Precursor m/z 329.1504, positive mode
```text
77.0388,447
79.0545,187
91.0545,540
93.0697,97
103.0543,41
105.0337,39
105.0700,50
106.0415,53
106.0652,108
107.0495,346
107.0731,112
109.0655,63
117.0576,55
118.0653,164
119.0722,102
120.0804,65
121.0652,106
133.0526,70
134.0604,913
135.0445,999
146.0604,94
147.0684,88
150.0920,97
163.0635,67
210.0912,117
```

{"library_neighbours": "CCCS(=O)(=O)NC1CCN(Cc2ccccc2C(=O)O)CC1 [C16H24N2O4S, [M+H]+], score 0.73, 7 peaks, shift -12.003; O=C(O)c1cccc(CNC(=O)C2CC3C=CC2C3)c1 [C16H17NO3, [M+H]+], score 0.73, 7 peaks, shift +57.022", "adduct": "[M+H]+", "candidate_formulas": "C18H20N2O4 (+2.5 ppm), C16H22F2N2OS (+3.1 ppm), C13H26F2N2OS2 (-7.1 ppm), C18H21ClN4 (-7.2 ppm), C11H25N2O7P (+9.7 ppm); 51 CHNOPSFCl formulas within 10 ppm", "formula": "C18H20N2O4", "precursor_ion": "C18H21N2O4+", "diagnostic_ions": "77.0388 = phenyl", "rdbe": "10", "groups": "amide, methoxy, benzene ring", "smiles": "O(C)c1ccc(C)cc1NC(=O)COc1cc(C)ccc1C(N)=O", "name": "2-{[(2-methoxy-5-methylphenyl)carbamoyl]methoxy}-4-methylbenzamide", "instrument": "Bruker timsTOF Pro 2", "collision_energy": "60 eV", "ccs": "182.2"}
